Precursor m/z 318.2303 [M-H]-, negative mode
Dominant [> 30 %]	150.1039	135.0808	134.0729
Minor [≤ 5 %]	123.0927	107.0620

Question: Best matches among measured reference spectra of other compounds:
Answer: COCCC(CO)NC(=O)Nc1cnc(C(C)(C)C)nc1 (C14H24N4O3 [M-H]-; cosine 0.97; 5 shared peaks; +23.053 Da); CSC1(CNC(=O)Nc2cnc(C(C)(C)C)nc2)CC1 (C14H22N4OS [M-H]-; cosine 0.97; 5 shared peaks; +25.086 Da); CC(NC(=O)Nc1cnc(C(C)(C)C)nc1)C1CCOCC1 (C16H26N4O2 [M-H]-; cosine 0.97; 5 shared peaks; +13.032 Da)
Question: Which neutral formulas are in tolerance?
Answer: C17H29N5O (+1.1 ppm), C14H30FN5O2 (-2.4 ppm), C15H34N3O2P (-4.0 ppm), C16H33NO5 (+5.3 ppm), C17H34FNOS (+9.6 ppm); 8 CHNOPSFCl formulas within 10 ppm
Question: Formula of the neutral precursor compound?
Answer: C17H29N5O
Question: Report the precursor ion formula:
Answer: C17H28N5O-
Question: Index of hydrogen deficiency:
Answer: 6
Question: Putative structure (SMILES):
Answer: CC1CCN(CCNC(=O)Nc2cnc(C(C)(C)C)nc2)CC1
Question: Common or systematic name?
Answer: 1-(2-tert-butylpyrimidin-5-yl)-3-[2-(4-methylpiperidin-1-yl)ethyl]urea
Question: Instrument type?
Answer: Bruker timsTOF Pro 2
Question: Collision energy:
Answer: 60 eV
Question: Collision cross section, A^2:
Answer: 194.7
